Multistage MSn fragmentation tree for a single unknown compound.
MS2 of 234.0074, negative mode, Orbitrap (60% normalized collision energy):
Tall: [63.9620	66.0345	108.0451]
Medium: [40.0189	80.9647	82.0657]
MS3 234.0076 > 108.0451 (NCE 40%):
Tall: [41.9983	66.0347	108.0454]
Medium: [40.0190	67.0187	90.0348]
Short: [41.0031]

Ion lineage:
C7H8NO6S- -(CH2O5S)-> C6H6NO-
adduct: [M-H]-
formula: C7H9NO6S
smiles: NC1(C(=O)O)CS(=O)(=O)C2C(C(=O)O)C21
